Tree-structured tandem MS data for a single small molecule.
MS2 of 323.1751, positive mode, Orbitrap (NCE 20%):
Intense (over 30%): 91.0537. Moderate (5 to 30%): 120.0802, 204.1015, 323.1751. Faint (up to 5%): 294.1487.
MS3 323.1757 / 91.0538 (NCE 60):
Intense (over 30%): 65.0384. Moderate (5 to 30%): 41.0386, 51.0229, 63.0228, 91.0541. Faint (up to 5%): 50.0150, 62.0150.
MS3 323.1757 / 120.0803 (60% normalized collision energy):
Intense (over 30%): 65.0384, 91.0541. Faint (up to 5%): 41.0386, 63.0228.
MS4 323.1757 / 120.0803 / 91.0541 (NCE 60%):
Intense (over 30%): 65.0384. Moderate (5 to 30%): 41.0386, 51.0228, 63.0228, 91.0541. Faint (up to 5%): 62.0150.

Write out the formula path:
C20H23N2O2+, minus C13H16N2O2 gives C7H7+
C20H23N2O2+, minus C12H13NO2 gives C8H10N+, minus CH3N gives C7H7+
{"adduct": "[M+H]+", "formula": "C20H22N2O2", "smiles": "Cc1cccc(C)c1NC(=O)C1CC(=O)N(Cc2ccccc2)C1"}
